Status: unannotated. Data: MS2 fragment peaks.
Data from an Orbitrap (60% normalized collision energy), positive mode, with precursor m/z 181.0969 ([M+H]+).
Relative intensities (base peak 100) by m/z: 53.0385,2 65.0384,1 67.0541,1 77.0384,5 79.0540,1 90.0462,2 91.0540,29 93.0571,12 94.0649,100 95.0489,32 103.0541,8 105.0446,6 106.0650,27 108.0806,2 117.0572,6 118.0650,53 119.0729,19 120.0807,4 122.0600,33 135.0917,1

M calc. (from [M+H]+): 181.0969 - 1.0073 = 180.0896 Da
Accurate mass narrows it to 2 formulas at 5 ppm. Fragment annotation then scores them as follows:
C9H12N2O2 -1.4 ppm, 100%
C4H13ClN6 +3.3 ppm, 0%
m/z 94.0649 is explained by C9H12N2O2 as C6H8N+; no subformula of C4H13ClN6 matches it.
Best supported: C9H12N2O2, mass error -1.4 ppm, RDBE 5.
Sub-formulas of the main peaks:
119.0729 C8H9N+, loss of CH4NO2
118.0650 C8H8N+, loss of CH5NO2
106.0650 C7H8N+, loss of glycine (C2H5NO2)
94.0649 C6H8N+, loss of C3H5NO2
91.0540 C7H7+, loss of C2H6N2O2; benzyl/tropylium
Assign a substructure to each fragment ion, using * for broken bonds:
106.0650 *Cc1ccc(N)cc1
94.0649 *c1ccc(N)cc1
91.0540 *Cc1ccc(*)cc1
The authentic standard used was 4-Amino-L-Phenylalanine, C9H12N2O2, SMILES c1(CC(N)C(=O)O)ccc(N)cc1.
Structural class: Carboxylic acids and derivatives / Amino acids, peptides, and analogues
In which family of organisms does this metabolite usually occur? Streptomycetaceae
